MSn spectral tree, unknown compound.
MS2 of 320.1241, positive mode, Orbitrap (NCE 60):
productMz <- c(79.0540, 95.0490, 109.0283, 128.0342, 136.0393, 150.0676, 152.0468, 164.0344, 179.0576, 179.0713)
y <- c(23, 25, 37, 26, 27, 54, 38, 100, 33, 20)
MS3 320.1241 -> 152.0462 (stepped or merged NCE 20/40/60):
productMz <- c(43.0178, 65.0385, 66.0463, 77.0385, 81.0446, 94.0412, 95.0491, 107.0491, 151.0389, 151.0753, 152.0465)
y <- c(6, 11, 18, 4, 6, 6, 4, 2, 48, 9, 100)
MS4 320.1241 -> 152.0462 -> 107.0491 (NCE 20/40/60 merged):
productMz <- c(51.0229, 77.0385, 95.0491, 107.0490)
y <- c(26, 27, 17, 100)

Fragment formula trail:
C15H18N3O5+ -(C9H12O3)-> C6H6N3O2+
adduct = [M+H]+
formula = C15H17N3O5
smiles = COc1cc(OC)c(OC)cc1C=NNC(=O)c1cc(C)on1
